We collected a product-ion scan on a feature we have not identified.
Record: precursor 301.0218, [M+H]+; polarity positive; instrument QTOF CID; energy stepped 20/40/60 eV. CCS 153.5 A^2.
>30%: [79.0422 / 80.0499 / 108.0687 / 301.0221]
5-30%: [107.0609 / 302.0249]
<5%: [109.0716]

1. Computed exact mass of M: 300.0136
2. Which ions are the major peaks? 108.0687 C6H8N2+; 107.0609 C6H7N2+; 80.0499 C5H6N+; 79.0422 C5H5N+
3. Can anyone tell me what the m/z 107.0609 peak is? C6H7N2+
4. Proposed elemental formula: C12H10ClFN2O2S
5. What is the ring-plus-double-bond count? 8
6. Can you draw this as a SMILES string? CN(c1ccccn1)S(=O)(=O)c1ccc(F)cc1Cl
